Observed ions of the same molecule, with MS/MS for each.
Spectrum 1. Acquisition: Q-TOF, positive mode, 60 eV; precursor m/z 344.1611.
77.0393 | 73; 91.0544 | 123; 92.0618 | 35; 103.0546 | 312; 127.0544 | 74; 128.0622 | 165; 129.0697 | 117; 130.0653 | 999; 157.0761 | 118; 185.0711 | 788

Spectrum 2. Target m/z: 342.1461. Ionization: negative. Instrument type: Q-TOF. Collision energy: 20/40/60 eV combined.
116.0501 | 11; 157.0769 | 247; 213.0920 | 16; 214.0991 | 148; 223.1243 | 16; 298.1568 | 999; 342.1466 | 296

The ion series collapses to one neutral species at 343.1538 from 344.1611 as [M+H]+; 343.1534 from 342.1461 as [M-H]-.
Formula	C18H21N3O4
Fragments	from the [M+H]+ precursor, 185.0711 C11H9N2O+, 157.0761 C10H9N2+, 92.0618 C7H8+, 91.0544 C7H7+, 77.0393 C6H5+
Smiles	C1CC(N(CC(=O)O)C(=O)c2cc(-c3ccc(C)cc3)n[nH]2)CCO1
